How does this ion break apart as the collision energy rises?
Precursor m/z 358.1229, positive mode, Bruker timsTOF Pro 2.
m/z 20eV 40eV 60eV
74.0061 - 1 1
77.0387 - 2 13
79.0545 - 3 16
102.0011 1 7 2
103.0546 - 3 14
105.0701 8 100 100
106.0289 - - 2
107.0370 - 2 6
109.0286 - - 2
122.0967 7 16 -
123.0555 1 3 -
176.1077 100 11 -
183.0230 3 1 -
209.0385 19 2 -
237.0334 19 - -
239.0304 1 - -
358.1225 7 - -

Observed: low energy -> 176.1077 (C11H14NO+) base peak; high energy -> 105.0701 (C8H9+) base peak.
Question: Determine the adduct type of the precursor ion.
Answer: [M+H]+
Question: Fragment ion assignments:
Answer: 176.1077 C11H14NO+; 122.0967 C8H12N+; 105.0701 C8H9+; 103.0546 C8H7+; 79.0545 C6H7+; 77.0387 C6H5+
Question: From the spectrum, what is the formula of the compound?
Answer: C18H19N3O3S
Question: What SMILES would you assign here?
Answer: Cc1occc1-c1nnc(SCCC(=O)NCCc2ccccc2)o1
